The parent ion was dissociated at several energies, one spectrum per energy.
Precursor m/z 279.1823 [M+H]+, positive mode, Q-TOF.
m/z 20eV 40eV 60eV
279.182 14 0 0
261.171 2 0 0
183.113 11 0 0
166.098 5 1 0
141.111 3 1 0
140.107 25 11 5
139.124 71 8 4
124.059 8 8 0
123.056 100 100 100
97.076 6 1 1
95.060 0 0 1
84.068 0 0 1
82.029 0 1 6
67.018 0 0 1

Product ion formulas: 183.113 C9H15N2O2+, 140.107 C8H14NO+, 139.124 C8H15N2+, 123.056 C6H7N2O+. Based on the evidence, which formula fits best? C14H22N4O2. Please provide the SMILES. O=C(NCCN1CCCCCC1=O)c1cnn(C)c1C.
